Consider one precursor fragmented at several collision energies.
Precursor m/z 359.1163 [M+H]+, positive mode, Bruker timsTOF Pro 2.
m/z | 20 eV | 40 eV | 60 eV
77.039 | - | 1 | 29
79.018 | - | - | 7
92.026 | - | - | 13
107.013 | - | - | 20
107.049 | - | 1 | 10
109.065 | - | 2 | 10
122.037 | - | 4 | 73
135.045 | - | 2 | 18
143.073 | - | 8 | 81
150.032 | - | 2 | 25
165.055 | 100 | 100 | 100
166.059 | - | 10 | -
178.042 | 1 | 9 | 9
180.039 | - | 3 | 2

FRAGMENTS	165.055 C9H9O3+; 143.073 C10H9N+; 135.045 C8H7O2+; 109.065 C7H9O+; 107.049 C7H7O+; 77.039 C6H5+
FORMULA	C19H19ClN2O3
SMILES	C(Cc1c[nH]c2c(Cl)cccc12)NC(=O)c1ccc(OC)cc1OC
NAME	N-[2-(7-chloro-1H-indol-3-yl)ethyl]-2,4-dimethoxybenzamide
